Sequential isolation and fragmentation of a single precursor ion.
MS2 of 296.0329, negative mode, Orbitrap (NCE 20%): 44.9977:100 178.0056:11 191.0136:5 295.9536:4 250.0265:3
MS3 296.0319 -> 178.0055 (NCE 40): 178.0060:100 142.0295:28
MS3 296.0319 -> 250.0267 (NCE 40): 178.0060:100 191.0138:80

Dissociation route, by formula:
C13H11ClNO5- -(C4H6O4)-> C9H5ClNO-
C13H11ClNO5- -(CH2O2)-> C12H9ClNO3-
- Ionization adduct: [M+HCOO]-
- Formula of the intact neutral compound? C12H10ClNO3
- Putative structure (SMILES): c1(=O)c(C(=O)O)cn(CC)c2ccc(Cl)cc12
